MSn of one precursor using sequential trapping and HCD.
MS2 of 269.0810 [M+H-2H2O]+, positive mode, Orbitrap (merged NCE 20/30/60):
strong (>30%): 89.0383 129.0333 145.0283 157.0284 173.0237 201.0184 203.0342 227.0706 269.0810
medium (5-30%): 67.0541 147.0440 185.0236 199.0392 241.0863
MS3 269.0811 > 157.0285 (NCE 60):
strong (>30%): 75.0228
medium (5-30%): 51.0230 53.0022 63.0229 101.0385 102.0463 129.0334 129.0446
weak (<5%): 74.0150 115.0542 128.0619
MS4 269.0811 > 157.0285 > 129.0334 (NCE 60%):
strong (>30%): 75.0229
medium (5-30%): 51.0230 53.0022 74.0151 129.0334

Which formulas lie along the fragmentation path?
C16H13O4+ -(C6H8O2)-> C10H5O2+ -(CO)-> C9H5O+
Question: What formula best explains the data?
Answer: C16H16O6
Question: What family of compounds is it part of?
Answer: Coumarins and derivatives / Furanocoumarins
Question: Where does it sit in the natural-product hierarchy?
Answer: Shikimates and Phenylpropanoids; Coumarins
Question: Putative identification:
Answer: Heraclenol
Question: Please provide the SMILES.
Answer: c1(=O)ccc2cc3ccoc3c(OCC(O)C(C)(C)O)c2o1
Question: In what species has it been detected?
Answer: Skimmia laureola, Rhadinothamnus rudis and 9 more
